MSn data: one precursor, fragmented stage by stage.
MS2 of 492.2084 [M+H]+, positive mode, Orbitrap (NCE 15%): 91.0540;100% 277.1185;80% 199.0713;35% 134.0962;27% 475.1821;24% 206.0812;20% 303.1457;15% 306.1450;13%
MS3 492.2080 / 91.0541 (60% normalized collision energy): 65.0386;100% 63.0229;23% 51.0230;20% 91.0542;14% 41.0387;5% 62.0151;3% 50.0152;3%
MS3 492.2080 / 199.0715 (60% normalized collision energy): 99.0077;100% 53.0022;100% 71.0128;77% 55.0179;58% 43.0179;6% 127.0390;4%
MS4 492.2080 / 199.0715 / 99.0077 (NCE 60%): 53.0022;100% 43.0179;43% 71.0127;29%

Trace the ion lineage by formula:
C22H30N5O8+, minus C15H23N5O8 gives C7H7+
C22H30N5O8+, minus C14H19N3O4 gives C8H11N2O4+, minus C4H8N2O gives C4H3O3+
Composition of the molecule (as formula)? C22H29N5O8. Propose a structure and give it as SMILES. CCOC(=O)C=CC(=O)N(CC(N)=O)NC(=O)C(C)NC(=O)C(C)NC(=O)OCc1ccccc1.
